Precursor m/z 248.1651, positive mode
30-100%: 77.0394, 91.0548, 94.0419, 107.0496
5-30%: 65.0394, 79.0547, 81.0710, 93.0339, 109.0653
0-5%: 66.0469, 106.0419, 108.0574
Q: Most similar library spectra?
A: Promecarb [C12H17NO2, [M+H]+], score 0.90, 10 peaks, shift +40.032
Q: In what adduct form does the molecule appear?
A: [M+H]+
Q: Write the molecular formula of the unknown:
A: C15H21NO2
Q: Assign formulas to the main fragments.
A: 107.0496 C7H7O+; 91.0548 C7H7+; 77.0394 C6H5+
Q: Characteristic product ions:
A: 77.0394 = phenyl
Q: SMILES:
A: Cc1ccc(C(N)=O)cc1OCCC1CCCC1
Q: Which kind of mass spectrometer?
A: Bruker timsTOF Pro 2
Q: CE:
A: 60 eV
Q: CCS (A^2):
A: 170.7
